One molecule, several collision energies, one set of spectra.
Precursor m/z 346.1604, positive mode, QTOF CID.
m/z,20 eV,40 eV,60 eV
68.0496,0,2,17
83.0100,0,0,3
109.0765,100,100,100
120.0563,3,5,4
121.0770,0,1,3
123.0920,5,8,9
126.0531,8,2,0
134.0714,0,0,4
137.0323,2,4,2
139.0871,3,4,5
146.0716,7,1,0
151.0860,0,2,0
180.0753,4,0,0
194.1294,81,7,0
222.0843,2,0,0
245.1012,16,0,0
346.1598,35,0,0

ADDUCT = [M+H]+
FRAGMENTS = 194.1294 C10H16N3O+, 109.0765 C6H9N2+, 68.0496 C4H6N+
FORMULA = C13H18F3N7O
SMILES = Cc1n[nH]c(C)c1C1COCCN1Cc1nnnn1CC(F)(F)F
